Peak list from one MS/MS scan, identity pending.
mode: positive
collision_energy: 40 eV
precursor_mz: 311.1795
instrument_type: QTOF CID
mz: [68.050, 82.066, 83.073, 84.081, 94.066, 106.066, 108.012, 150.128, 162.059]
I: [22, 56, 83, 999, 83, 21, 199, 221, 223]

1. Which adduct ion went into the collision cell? [M+H]+
2. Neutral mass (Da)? 310.1715
3. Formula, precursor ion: C16H27N2O2S+
4. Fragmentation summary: 162.059 C6H12NO2S+, 150.128 C10H16N+, 84.081 C5H10N+
5. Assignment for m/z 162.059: C6H12NO2S+
6. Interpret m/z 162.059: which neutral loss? C10H15N
7. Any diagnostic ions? 84.081 = tetrahydropyridinium (piperidine type)
8. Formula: C16H26N2O2S
9. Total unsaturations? 5
10. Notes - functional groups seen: aniline nitrogen, sulfonamide, benzene ring, piperidine
11. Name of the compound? N-(4-butylphenyl)-1-methanesulfonylpiperidin-4-amine
12. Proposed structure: C1CC(Nc2ccc(CCCC)cc2)CCN1S(C)(=O)=O
